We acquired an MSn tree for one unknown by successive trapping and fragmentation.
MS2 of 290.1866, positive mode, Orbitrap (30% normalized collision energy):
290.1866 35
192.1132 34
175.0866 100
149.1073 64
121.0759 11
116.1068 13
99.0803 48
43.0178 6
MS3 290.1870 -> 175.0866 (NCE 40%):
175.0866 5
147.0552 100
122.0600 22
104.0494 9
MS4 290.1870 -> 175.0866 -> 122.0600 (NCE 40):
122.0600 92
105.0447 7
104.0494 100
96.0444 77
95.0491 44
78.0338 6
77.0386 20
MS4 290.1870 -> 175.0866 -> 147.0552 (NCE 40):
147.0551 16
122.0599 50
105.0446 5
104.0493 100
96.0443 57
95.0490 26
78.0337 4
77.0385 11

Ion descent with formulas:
C16H24N3O2+ -(C6H13NO)-> C10H11N2O+ -(C3H3N)-> C7H8NO+
C16H24N3O2+ -(C6H13NO)-> C10H11N2O+ -(C2H4)-> C8H7N2O+
1. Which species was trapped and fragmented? [M+H]+
2. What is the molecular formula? C16H23N3O2
3. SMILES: CC1(NC(=O)Nc2ccc(C3CCC3)cn2)CCOC1C
